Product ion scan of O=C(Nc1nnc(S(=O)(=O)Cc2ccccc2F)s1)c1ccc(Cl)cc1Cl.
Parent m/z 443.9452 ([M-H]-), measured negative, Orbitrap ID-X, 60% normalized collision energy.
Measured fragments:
+++ (30-100%): [212.9628]
++ (5-30%): [63.9620 [O2S-], 144.9615 [C6H3Cl2-]]
+ (0-5%): [109.0456 [C7H6F-]]
